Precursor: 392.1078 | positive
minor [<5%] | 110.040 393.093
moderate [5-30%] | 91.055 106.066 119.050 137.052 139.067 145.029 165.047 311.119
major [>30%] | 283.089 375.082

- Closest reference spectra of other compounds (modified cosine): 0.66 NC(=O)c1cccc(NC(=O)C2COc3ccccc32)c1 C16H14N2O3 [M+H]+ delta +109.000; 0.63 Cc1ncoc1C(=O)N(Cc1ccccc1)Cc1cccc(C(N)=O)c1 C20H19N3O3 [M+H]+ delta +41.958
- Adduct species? [M+H]+
- Chemical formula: C18H18FN3O4S
- Substructure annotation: amide; aniline nitrogen; sulfonamide; benzene ring; aryl fluoride
- Please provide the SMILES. C1CCN(c2ccc(F)c(NC(=O)Cc3ccc(C(N)=O)cc3)c2)S1(=O)=O
- Identify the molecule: 4-({[5-(1,1-dioxo-1lambda6,2-thiazolidin-2-yl)-2-fluorophenyl]carbamoyl}methyl)benzamide
- Which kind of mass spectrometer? Bruker timsTOF Pro 2
- Energy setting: stepped 20/40/60 eV
- CCS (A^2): 179.3
